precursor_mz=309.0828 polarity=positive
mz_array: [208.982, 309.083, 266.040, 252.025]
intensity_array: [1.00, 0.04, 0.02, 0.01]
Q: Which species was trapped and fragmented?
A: [M+H]+
Q: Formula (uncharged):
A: C15H17ClN2OS
Q: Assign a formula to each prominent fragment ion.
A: 208.982 C10H6ClOS+
Q: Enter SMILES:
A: c12cc(C)ccc1c(Cl)c(C(=O)N1CCN(C)CC1)s2
Q: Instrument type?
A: Orbitrap ID-X
Q: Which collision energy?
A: 30% (normalized)
